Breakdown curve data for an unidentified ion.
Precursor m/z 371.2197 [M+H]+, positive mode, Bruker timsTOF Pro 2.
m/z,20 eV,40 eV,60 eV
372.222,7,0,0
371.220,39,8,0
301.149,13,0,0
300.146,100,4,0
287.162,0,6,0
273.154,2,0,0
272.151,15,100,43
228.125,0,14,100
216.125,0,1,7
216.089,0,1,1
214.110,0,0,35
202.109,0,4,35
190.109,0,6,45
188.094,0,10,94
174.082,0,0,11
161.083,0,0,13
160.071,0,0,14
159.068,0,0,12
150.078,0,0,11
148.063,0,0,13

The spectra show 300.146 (C15H18N5O2+) as the strongest signal at low energy, with 228.125 (C12H14N5+) taking its place at high energy.
Which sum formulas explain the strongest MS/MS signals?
300.146 C15H18N5O2+; 272.151 C14H18N5O+; 228.125 C12H14N5+; 214.110 C11H12N5+; 202.109 C10H12N5+; 190.109 C9H12N5+; 188.094 C9H10N5+; 161.083 C8H9N4+
Give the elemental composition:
C19H26N6O2
Best-matching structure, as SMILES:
N(CC(=O)N1CCCC1)(CC1CCCO1)c1ncnc2c1ncn2C1CC1
